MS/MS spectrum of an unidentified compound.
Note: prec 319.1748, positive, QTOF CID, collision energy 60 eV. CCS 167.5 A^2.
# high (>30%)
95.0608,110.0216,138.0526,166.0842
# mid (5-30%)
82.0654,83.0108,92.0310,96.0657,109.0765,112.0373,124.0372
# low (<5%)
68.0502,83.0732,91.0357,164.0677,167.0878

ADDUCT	[M+H]+
FORMULA	C14H21F3N4O
SMILES	C1CCC(NC(=O)CCc2ccnn2C)CN1CC(F)(F)F
NAME	3-(1-methyl-1H-pyrazol-5-yl)-N-[1-(2,2,2-trifluoroethyl)piperidin-3-yl]propanamide
